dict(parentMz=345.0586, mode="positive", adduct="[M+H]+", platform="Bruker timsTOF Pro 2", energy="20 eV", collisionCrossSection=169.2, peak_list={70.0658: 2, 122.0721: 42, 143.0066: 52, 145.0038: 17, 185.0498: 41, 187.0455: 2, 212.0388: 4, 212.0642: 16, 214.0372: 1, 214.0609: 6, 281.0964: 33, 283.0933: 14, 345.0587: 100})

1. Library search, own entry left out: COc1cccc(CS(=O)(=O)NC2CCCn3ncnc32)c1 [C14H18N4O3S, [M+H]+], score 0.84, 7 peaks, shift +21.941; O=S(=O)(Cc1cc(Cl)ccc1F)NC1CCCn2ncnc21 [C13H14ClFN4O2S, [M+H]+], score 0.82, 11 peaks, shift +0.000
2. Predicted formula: C13H14ClFN4O2S
3. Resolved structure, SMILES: O=S(=O)(Cc1ccc(F)c(Cl)c1)NC1CCCn2ncnc21
